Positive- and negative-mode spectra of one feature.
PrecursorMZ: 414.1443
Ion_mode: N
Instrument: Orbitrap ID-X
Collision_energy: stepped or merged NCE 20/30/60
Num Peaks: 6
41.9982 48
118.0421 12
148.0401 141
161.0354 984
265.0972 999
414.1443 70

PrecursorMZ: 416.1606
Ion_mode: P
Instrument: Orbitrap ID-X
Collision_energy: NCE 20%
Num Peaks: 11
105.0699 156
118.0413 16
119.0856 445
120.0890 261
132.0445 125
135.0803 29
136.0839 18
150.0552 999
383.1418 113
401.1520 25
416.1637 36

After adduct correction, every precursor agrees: 415.1516 from 414.1443 as [M-H]-, 415.1533 from 416.1606 as [M+H]+.
{"formula": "C24H21N3O4", "fragments": "from the [M-H]- precursor, 265.0972 C16H13N2O2-; 161.0354 C8H5N2O2-; 148.0401 C8H6NO2-; 41.9982 CNO-", "smiles": "c1ccc2c(c1)c(=O)n(CCc1ccccc1)c(=O)n2Cc1ccc(C(=O)NO)cc1"}
